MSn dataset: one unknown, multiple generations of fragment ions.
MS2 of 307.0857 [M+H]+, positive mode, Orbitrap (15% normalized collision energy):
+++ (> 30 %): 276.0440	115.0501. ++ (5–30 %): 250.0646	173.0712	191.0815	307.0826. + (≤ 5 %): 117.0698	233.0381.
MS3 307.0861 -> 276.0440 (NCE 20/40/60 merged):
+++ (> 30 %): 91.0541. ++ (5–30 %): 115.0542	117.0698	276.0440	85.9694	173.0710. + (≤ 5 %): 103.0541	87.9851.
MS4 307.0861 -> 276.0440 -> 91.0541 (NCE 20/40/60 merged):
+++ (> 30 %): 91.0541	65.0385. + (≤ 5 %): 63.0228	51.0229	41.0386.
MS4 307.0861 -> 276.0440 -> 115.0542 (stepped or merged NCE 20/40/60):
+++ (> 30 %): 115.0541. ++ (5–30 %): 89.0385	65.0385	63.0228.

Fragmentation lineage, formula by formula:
C13H15N4O3S+ -(CH5N)-> C12H10N3O3S+ -(C5H3N3O3S)-> C7H7+
1. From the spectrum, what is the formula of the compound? C13H14N4O3S
2. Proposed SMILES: CNC(=O)NC(=O)CSc1nnc(Cc2ccccc2)o1
